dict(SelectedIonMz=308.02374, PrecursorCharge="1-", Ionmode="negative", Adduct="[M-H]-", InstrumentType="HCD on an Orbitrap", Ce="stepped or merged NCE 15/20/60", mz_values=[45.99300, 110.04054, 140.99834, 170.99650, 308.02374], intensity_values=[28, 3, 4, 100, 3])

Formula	C13H9ClFN3O3
Precursor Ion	C13H8ClFN3O3-
Fragments	170.99650 C6H4ClN2O2-; 45.99300 NO2-
Groups	nitro; urea; benzene ring; aryl fluoride; aryl chloride
Name	DTHIB
Smiles	O=C(Nc1ccc(F)cc1)Nc1ccc(Cl)c([N+](=O)[O-])c1
